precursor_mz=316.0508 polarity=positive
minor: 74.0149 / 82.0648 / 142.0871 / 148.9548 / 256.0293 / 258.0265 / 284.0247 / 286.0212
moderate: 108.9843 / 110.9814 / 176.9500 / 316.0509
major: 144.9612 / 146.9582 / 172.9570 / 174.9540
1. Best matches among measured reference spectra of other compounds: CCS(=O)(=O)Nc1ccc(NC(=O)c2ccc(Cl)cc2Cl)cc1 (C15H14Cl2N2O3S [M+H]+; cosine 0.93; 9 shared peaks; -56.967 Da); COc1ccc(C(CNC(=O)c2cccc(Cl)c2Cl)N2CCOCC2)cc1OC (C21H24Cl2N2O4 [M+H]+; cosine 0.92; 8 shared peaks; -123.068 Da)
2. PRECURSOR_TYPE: [M+H]+
3. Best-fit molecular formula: C14H15Cl2NO3
4. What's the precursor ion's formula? C14H16Cl2NO3+
5. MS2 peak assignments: 284.0247 C13H12Cl2NO2+, 256.0293 C12H12Cl2NO+, 172.9570 C7H3Cl2O+, 144.9612 C6H3Cl2+, 108.9843 C6H2Cl+
6. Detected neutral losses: CH4O (methanol) to 284.0247
7. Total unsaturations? 7
8. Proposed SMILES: COC(=O)C1CCN(C(=O)c2ccc(Cl)c(Cl)c2)CC1
9. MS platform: Bruker timsTOF Pro 2
10. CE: stepped 20/40/60 eV
11. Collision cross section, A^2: 170.9
